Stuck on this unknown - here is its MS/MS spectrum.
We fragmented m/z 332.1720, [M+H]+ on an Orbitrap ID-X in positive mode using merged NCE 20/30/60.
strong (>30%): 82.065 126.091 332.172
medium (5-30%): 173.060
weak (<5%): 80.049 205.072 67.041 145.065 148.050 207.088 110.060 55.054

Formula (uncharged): C16H21N5O3. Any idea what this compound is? N-{1,3-dimethyl-2,4-dioxo-1H,2H,3H,4H-pyrido[2,3-d]pyrimidin-6-yl}-3-(pyrrolidin-3-yl)propanamide. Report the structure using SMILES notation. Cn1c(=O)c2cc(NC(=O)CCC3CCNC3)cnc2n(C)c1=O.
